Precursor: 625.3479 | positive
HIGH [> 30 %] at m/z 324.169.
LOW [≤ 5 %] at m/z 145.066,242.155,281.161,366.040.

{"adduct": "[2M+Na]+", "formula": "C17H23N3O2", "smiles": "NC(=O)NCC1CCCCN1C(=O)c1cccc2c1CCC2", "instrument": "Bruker timsTOF Pro 2", "collision_energy": "60 eV", "ccs": "247.0"}
